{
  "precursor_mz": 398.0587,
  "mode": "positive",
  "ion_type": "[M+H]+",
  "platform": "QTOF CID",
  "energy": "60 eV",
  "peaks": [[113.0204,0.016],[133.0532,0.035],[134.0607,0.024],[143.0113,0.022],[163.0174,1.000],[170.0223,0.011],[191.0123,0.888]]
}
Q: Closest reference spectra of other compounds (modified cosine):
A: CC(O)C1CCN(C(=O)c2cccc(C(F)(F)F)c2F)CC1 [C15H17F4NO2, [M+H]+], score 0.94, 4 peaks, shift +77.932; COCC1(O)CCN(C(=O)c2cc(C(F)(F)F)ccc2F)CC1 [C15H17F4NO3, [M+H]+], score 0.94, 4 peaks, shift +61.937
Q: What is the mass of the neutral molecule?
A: 397.0508
Q: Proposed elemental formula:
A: C17H11F4N3O2S
Q: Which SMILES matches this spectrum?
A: COc1ccc(-c2nsc(NC(=O)c3ccc(F)cc3C(F)(F)F)n2)cc1
